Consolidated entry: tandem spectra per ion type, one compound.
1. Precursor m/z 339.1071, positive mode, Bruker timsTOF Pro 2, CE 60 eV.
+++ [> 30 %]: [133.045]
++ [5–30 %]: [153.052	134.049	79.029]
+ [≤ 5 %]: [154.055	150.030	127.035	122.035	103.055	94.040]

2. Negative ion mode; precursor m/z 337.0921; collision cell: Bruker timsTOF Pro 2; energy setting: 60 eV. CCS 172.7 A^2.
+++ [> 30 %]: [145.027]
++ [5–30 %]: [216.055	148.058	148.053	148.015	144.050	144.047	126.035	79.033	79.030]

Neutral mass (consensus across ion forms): 338.0998 from 339.1071 as [M+H]+; 338.0994 from 337.0921 as [M-H]-
formula: C15H13F3N4O2
fragments: from the [M-H]- precursor, 148.015 C6H2N3O2-, 145.027 C7H4F3-, 126.035 C9H4N-, 79.030 C4H3N2-
smiles: CC(NC(=O)c1nccnc1C(N)=O)c1ccccc1C(F)(F)F
